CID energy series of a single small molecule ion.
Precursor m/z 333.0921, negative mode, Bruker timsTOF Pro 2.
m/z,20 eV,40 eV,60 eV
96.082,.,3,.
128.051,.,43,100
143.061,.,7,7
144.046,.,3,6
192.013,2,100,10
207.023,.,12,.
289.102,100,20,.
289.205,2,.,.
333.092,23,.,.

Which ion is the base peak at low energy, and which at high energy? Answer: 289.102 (C15H17N2O2S-) and 128.051 (C9H6N-), respectively.
adduct: [M-H]-
formula: C16H18N2O4S
name: 3-ethyl-1-(quinoline-5-sulfonyl)pyrrolidine-3-carboxylic acid
smiles: C(C)C1(C(=O)O)CCN(S(=O)(=O)c2cccc3ncccc23)C1
